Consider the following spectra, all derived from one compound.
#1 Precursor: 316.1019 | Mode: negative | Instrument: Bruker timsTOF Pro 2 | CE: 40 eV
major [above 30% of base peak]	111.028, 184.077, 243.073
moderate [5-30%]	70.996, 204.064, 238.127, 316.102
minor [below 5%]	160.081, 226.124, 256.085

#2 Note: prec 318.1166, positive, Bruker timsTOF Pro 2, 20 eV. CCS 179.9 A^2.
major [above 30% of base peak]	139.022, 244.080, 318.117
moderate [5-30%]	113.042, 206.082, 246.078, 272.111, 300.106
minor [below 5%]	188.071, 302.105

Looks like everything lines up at 317.1092 from 316.1019 as [M-H]-, 317.1093 from 318.1166 as [M+H]+ neutral.
Which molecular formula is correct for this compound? C17H19NO3S. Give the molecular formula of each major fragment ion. from the [M+H]+ precursor, 300.106 C17H18NO2S+; 272.111 C16H18NOS+; 244.080 C14H14NOS+; 139.022 C7H7OS+; 113.042 C6H9S+. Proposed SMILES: Cc1scc(C(=O)Nc2ccc(CC(C)C(=O)O)cc2)c1C.
